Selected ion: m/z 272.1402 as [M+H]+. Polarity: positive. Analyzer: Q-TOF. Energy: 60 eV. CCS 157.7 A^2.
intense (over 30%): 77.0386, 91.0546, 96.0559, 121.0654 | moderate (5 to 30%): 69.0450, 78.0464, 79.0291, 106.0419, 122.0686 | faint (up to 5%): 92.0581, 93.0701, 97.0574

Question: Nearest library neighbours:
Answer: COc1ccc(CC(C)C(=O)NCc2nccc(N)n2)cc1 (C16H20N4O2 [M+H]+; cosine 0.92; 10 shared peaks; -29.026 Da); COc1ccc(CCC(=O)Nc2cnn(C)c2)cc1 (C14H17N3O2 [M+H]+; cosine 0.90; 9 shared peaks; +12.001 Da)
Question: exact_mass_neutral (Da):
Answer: 271.1321
Question: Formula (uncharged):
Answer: C15H17N3O2
Question: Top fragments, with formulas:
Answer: 121.0654 C8H9O+; 96.0559 C4H6N3+; 91.0546 C7H7+; 78.0464 C6H6+; 77.0386 C6H5+
Question: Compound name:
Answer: 3-(4-methoxyphenyl)-2-methyl-N-(pyrazin-2-yl)propanamide
Question: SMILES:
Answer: COc1ccc(CC(C)C(=O)Nc2cnccn2)cc1
